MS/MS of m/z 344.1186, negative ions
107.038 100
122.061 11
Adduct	[M-H]-
Candidate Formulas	C12H22ClF2N3O4 (-2.4 ppm), C15H23NO6S (+3.7 ppm), C18H20ClN3O2 (+4.3 ppm), C9H24N5O5PS (+6.7 ppm); 62 CHNOPSFCl formulas within 10 ppm
Formula	C18H20ClN3O2
Precursor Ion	C18H19ClN3O2-
Smiles	n1c(CC(=O)NC2CCN(c3ccc(Cl)cc3)C2)cccc1OC
Instrument	Bruker timsTOF Pro 2
Collision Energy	60 eV
Ccs	190.0
